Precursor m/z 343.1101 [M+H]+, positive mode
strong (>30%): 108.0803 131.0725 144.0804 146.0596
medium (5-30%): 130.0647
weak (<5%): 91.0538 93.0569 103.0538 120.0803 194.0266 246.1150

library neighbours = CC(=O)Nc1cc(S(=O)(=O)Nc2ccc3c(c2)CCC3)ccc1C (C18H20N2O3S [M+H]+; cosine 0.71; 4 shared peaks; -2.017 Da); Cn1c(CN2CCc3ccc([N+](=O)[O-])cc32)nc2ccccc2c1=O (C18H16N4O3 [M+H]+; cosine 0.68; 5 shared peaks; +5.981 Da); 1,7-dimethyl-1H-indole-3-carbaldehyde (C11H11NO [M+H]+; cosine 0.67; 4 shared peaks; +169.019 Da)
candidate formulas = C13H25Cl2N2O2P (-0.7 ppm), C18H18N2O3S (-2.9 ppm), C12H23ClN2O5S (+3.5 ppm), C10H20ClFN6O2S (-3.7 ppm), C26H14O (-4.8 ppm); 46 CHNOPSFCl formulas within 5 ppm
formula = C18H18N2O3S
smiles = Cc1ccc(NC(=O)CS(=O)(=O)c2cn(C)c3ccccc23)cc1
instrument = Orbitrap ID-X
collision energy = 60% (normalized)
